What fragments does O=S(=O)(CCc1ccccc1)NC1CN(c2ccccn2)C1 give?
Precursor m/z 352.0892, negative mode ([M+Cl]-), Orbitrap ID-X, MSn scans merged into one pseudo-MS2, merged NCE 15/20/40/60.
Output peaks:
| m/z | rel. int. |
|---|---|
| 316.1116 | 473 |
| 212.0495 | 999 |
| 182.0391 | 107 |
| 105.9969 | 41 |
| 93.0457 | 828 |
| 66.0349 | 21 |
| 64.9701 | 146 |
| 63.9623 | 362 |
| 40.0191 | 25 |
